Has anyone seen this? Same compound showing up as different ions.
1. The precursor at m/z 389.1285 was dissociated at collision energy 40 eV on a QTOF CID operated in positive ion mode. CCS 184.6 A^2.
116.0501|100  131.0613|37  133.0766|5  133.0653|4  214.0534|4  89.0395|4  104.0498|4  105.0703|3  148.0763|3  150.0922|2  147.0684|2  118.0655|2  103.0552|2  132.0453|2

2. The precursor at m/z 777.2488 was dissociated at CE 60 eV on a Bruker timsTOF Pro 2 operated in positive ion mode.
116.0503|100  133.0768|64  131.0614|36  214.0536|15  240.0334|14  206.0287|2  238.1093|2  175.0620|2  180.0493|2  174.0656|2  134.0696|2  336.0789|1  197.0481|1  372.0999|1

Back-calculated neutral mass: 388.1212 from 389.1285 as [M+H]+; 388.1208 from 777.2488 as [2M+H]+.
1. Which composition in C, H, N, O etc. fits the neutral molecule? C18H20N4O4S
2. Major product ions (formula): from the [M+H]+ precursor, 214.0534 C9H12NO3S+, 133.0766 C8H9N2+, 133.0653 C9H9O+, 131.0613 C8H7N2+, 116.0501 C8H6N+
3. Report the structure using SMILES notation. COc1ccc(CCNC(=O)NCc2ccc(C#N)cc2)cc1S(N)(=O)=O
